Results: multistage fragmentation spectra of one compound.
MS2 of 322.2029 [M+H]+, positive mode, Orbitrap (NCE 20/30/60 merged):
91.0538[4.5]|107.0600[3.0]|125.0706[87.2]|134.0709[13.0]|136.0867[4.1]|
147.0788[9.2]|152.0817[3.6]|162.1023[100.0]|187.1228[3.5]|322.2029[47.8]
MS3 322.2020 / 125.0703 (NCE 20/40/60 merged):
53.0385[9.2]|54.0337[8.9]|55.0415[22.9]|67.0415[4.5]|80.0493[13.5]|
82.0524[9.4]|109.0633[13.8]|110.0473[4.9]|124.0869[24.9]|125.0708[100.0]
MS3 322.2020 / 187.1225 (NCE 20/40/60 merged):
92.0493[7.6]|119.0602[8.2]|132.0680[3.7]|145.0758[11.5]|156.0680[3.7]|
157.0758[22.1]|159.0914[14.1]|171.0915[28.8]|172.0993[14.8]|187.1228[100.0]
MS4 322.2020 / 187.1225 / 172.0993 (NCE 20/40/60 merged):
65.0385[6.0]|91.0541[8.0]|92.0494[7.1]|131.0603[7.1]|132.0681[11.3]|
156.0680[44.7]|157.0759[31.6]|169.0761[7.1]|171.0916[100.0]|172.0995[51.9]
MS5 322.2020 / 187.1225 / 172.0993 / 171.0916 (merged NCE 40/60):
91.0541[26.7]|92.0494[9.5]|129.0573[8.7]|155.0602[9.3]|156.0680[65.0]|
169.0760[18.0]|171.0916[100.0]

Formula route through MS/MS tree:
C19H24N5+, minus C7H9N3 gives C12H15N2+, minus CH3 gives C11H12N2+, minus H gives C11H11N2+
{"formula": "C19H23N5", "smiles": "CCc1cnc(N2CC(n3c(C(C)C)nc4ccccc43)C2)nc1"}
